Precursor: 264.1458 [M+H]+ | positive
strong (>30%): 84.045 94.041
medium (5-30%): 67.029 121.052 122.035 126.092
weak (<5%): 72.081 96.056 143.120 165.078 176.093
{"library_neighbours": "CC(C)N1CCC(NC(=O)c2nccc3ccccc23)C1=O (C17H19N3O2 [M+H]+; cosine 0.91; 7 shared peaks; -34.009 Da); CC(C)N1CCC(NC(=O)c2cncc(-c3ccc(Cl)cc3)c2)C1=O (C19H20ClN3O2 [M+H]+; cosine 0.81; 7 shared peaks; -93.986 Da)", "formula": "C12H17N5O2", "smiles": "CC(C)N1CCC(NC(=O)c2nccnc2N)C1=O", "instrument": "Bruker timsTOF Pro 2", "collision_energy": "40 eV", "ccs": "159.0"}
